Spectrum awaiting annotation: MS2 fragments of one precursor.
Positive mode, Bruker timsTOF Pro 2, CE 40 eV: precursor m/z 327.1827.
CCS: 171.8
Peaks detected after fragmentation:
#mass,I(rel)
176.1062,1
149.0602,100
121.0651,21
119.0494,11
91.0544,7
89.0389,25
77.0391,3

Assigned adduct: [M+H]+. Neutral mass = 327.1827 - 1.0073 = 326.1754 Da.
Accurate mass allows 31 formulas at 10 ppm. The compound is C18H22N4O2 (+3.5 ppm, 10 rings plus double bonds).
Peak-by-peak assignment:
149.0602 C9H9O2+, loss of C9H14N4
121.0651 C8H9O+, loss of C10H14N4O
119.0494 C8H7O+, loss of C10H16N4O
91.0544 C7H7+, loss of C11H16N4O2; benzyl/tropylium
89.0389 C7H5+, loss of C11H18N4O2
Parts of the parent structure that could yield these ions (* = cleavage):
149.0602 *C(=O)c1cccc(COC)c1
121.0651 *c1cccc(COC)c1
119.0494 *c1cccc(COC)c1
91.0544 *Cc1cccc(*)c1
Everything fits 1-[3-(methoxymethyl)benzoyl]-4-(pyrimidin-2-yl)-1,4-diazepane, C18H22N4O2, SMILES COCc1cccc(C(=O)N2CCCN(c3ncccn3)CC2)c1.
